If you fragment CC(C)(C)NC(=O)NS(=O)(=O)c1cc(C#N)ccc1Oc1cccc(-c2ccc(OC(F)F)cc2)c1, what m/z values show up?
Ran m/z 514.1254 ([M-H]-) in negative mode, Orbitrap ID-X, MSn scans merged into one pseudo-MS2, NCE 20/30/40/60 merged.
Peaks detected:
# major (over 30%)
89.0269 [C6H3N-], 117.0218 [C7H3NO-], 221.9973, 235.0568, 278.0592
# moderate (5 to 30%)
77.9653 [NO2S-], 88.0191 [C6H2N-], 97.0770 [C5H9N2-], 105.0219, 133.0167, 143.0249, 167.0501 [C12H7O-], 215.0509, 415.0551, 514.1231 [C25H22F2N3O5S-]
# minor (up to 5%)
180.9836 [C7H3NO3S-]
